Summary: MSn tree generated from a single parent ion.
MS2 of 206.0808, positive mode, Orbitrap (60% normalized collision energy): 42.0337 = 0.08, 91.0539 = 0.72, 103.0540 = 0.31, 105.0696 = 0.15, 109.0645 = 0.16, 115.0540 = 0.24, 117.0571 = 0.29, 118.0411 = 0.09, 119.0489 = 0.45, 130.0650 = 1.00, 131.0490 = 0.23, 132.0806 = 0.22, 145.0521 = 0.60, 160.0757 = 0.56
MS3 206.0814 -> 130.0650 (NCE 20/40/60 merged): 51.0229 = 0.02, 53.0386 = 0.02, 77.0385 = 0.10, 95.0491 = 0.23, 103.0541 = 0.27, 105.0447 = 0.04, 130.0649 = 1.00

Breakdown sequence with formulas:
C11H12NO3+ -(C2H4O3)-> C9H8N+
{"adduct": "[M+H]+", "formula": "C11H11NO3", "smiles": "O=C(O)CN1CCc2ccccc2C1=O"}
